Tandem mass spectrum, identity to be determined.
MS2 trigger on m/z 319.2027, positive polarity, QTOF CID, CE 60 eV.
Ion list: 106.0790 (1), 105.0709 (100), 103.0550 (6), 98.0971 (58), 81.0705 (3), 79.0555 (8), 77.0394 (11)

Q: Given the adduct [M+H]+, what is the neutral mass? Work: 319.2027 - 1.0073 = 318.1954 Da.
My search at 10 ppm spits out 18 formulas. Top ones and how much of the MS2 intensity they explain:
C15H27FN2O4 -0.2 ppm, 100%
C18H26N2O3 +3.4 ppm, 100%
C16H23FN6 -4.4 ppm, 100%
C18H26N2O3 or C16H23FN6? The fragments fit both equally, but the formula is C18H26N2O3 (+3.4 ppm, RDBE 7).
Fragment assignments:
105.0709 C8H9+, loss of C10H18N2O3
103.0550 C8H7+, loss of C10H20N2O3
98.0971 C6H12N+, loss of C12H15NO3
81.0705 C6H9+, loss of C12H18N2O3
79.0555 C6H7+, loss of C12H20N2O3
77.0394 C6H5+, loss of C12H22N2O3; phenyl
So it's Cc1ccc(CC(=O)N2CCCC(N(C)CC(=O)O)CC2)cc1, which fits C18H26N2O3.
